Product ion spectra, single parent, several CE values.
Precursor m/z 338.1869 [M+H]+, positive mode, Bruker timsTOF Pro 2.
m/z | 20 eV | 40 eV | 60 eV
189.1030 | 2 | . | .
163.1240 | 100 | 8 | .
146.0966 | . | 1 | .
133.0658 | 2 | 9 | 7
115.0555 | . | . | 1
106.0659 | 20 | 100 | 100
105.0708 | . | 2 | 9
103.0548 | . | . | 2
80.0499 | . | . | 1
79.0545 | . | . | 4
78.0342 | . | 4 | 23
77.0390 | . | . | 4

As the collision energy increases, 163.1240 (C10H15N2+) gives way to 106.0659 (C7H8N+) as the dominant ion.
Fragmentation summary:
163.1240 C10H15N2+, 106.0659 C7H8N+, 78.0342 C5H4N+
State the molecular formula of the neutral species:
C20H23N3O2
Structure, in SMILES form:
CC(c1ccccn1)N(C(=O)NC1CCc2c(O)cccc21)C1CC1
Name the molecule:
1-cyclopropyl-3-(4-hydroxy-2,3-dihydro-1H-inden-1-yl)-1-[1-(pyridin-2-yl)ethyl]urea
